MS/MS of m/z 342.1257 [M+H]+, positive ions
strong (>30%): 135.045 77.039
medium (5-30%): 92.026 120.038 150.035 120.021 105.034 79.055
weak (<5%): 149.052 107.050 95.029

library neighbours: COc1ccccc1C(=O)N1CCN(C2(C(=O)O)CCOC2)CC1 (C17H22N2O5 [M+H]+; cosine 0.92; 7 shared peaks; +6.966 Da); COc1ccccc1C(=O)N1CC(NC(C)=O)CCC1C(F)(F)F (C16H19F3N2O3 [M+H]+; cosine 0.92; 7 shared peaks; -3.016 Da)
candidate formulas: C12H24ClN3O4S (+2.4 ppm), C18H16FN3O3 (+2.5 ppm), C17H21ClFNO3 (-2.9 ppm), C13H22F2NO5P (-5.7 ppm), C13H14F3N7O (-8.1 ppm); 64 CHNOPSFCl formulas within 10 ppm
formula: C18H16FN3O3
fragments: 150.035 C8H5FNO+, 105.034 C7H5O+, 79.055 C6H7+
groups: amide, methoxy, benzene ring, aryl fluoride
name: N-[(2-fluorophenyl)(5-methyl-1,2,4-oxadiazol-3-yl)methyl]-2-methoxybenzamide
smiles: COc1ccccc1C(=O)NC(c1noc(C)n1)c1ccccc1F
instrument: Bruker timsTOF Pro 2
collision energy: 60 eV
ccs: 173.4
